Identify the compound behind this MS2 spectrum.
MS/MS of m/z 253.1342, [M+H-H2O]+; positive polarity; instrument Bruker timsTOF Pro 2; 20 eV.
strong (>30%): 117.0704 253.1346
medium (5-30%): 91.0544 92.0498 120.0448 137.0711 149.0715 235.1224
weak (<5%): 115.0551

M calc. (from [M+H-H2O]+): 253.1342 + 17.0033 = 270.1375 Da
The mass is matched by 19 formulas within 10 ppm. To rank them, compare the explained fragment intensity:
C13H19FN2O3 -1.8 ppm, 96%
C16H18N2O2 +2.4 ppm, 96%
C7H20FN6O2P +2.0 ppm, 65%
C8H20ClFN6O +1.4 ppm, 63%
C9H15FN8O +8.2 ppm, 63%
Equal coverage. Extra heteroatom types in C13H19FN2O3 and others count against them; C16H18N2O2 stands (+2.4 ppm, RDBE 9).
With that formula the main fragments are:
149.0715 C8H9N2O+, loss of C8H8
137.0711 C7H9N2O+, loss of C9H8
120.0448 C7H6NO+, loss of C9H11N
117.0704 C9H9+, loss of C7H8N2O
92.0498 C6H6N+, loss of C10H11NO
Which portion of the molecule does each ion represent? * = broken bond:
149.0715 *CNC(=O)c1cccc(C)n1
137.0711 *NC(=O)c1cccc(C)n1
120.0448 *C(=O)c1cccc(C)n1
117.0704 *CC(*)Cc1ccccc1
Answer: C16H18N2O2, Cc1cccc(C(=O)NCC(O)Cc2ccccc2)n1
